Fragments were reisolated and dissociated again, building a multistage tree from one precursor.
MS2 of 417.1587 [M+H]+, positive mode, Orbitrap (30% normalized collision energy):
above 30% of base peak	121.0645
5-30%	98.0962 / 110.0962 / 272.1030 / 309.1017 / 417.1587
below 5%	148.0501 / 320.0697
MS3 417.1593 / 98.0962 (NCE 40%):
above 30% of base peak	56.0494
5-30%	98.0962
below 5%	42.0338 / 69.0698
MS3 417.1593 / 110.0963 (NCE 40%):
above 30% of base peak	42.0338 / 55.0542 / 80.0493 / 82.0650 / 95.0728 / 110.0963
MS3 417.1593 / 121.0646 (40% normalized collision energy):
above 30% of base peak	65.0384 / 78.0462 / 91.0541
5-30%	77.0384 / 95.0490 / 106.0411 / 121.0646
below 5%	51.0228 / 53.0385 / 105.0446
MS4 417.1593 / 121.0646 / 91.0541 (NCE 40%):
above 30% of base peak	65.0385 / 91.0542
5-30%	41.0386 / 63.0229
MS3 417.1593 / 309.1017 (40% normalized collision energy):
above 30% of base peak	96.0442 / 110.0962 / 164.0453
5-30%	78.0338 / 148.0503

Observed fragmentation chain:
C20H25N4O4S+, minus C14H13N3O4S gives C6H12N+
C20H25N4O4S+, minus C12H16N4O3S gives C8H9O+, minus CH2O gives C7H7+
C20H25N4O4S+, minus C7H8O gives C13H17N4O3S+
{"formula": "C20H24N4O4S", "smiles": "COc1cccc(Cn2nc3ccc(S(=O)(=O)N4CCC(C)CC4)cn3c2=O)c1"}
